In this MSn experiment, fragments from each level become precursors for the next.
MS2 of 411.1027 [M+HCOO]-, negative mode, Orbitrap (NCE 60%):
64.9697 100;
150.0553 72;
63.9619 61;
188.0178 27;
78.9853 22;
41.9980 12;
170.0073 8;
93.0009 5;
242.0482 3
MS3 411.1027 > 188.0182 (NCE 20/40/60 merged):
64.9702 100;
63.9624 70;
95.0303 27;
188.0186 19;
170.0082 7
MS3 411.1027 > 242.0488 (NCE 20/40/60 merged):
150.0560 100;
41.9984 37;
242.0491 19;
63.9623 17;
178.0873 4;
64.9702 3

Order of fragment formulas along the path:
C18H20FN2O6S- -(C11H13NO4)-> C7H7FNO2S-
C18H20FN2O6S- -(C8H8FNO2)-> C10H12NO4S-
FORMULA	C17H19FN2O4S
SMILES	COc1cccc(C(=O)NCCS(=O)(=O)NCc2ccc(F)cc2)c1
